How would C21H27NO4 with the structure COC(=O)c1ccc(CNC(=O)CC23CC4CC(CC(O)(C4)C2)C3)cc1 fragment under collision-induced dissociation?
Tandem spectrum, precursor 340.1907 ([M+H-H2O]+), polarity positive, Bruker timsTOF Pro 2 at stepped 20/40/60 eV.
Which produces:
m/z	77.039	91.055	93.070	105.070	121.065	133.102	147.117	149.060	149.133	166.087	175.112	284.128	340.191
abundance	21	30	30	21	81	39	7	100	20	8	8	22	61
CCS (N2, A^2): 190.3
